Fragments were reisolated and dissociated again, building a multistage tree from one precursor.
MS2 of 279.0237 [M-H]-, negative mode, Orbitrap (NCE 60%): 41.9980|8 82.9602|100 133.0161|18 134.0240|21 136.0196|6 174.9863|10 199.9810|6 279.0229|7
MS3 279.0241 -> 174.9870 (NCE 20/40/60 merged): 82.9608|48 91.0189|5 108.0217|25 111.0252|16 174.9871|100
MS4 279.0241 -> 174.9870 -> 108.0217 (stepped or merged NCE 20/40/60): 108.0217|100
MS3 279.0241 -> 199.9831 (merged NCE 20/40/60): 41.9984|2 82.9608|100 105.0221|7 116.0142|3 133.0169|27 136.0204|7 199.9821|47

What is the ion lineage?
C12H8FN2O3S- -(C5H5N)-> C7H3FNO3S-
Neutral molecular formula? C12H9FN2O3S. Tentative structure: O=C(Nc1ccc(S(=O)(=O)F)cc1)c1ccncc1.
